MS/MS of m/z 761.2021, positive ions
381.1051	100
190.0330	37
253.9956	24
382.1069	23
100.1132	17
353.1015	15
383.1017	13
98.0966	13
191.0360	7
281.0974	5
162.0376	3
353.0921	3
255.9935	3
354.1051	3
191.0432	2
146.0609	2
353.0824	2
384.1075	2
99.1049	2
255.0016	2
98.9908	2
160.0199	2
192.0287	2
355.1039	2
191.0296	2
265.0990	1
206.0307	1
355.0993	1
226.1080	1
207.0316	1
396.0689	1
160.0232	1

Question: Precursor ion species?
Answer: [2M+H]+
Question: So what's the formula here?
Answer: C16H20N4O3S2
Question: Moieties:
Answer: amide; sulfonamide; benzene ring; piperidine
Question: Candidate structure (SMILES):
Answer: Cc1nnsc1C(=O)Nc1ccc(S(=O)(=O)N2CCC(C)CC2)cc1
Question: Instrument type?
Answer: Bruker timsTOF Pro 2
Question: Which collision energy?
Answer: stepped 20/40/60 eV
